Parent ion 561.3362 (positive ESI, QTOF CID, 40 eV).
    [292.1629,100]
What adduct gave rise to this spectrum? [2M+Na]+. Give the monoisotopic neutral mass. 269.1739. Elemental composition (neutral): C13H23N3O3. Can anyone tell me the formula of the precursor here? C26H46N6NaO6+.
